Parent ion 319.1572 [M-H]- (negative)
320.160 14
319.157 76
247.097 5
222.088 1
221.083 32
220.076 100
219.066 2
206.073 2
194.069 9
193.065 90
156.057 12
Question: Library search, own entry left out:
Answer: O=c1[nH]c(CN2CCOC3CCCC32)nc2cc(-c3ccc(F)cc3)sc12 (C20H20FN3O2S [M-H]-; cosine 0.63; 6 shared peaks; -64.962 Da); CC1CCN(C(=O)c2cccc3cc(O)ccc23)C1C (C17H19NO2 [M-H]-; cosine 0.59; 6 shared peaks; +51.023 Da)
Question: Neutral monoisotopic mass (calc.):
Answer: 320.1637
Question: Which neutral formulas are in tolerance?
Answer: C19H20N4O (+2.4 ppm), C13H22F2N4O3 (-4.7 ppm), C17H30Cl2O (-9.0 ppm), C12H25N4O4P (+9.8 ppm); 30 CHNOPSFCl formulas within 10 ppm
Question: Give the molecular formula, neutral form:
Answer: C19H20N4O
Question: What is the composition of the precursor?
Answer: C19H19N4O-
Question: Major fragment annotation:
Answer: 247.097 C15H11N4-, 221.083 C13H9N4-
Question: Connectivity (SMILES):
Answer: Cc1cc(NC2CCC(O)CC2)n2c(nc3ccccc32)c1C#N
Question: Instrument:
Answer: Bruker timsTOF Pro 2
Question: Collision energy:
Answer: 40 eV
Question: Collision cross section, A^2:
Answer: 183.5
